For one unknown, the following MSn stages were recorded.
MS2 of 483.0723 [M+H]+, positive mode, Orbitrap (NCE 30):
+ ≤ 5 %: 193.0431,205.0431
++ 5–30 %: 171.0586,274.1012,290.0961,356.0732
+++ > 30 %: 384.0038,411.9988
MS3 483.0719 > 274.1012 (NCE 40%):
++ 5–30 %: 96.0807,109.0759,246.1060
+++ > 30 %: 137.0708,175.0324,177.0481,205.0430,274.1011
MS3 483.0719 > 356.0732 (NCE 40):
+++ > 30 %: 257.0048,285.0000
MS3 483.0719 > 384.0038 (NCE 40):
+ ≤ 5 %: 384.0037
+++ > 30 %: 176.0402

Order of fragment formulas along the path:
C20H21ClFN4O3S2+ -(C6H5ClFNO2S)-> C14H16N3OS+
C20H21ClFN4O3S2+ -(C5H9NO)-> C15H12ClFN3O2S2+
Q: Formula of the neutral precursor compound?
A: C20H20ClFN4O3S2
Q: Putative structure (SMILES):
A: Cc1csc(-c2cc(S(=O)(=O)Nc3cc(F)ccc3Cl)cn2CC(=O)N2CCCC2)n1
